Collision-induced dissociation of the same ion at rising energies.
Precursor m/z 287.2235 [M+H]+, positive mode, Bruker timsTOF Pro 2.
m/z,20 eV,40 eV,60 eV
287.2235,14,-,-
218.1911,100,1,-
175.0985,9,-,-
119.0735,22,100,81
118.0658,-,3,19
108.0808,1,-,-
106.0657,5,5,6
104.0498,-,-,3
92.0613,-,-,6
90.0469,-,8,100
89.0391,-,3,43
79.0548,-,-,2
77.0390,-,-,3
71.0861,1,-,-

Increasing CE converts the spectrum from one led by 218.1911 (C15H24N+) to one led by 90.0469 (C7H6+).
fragments: 218.1911 C15H24N+; 119.0735 C8H9N+; 118.0658 C8H8N+; 90.0469 C7H6+; 89.0391 C7H5+
formula: C17H26N4
smiles: n1cncn1Cc1cccc(NCC(CC)(CC)CC)c1
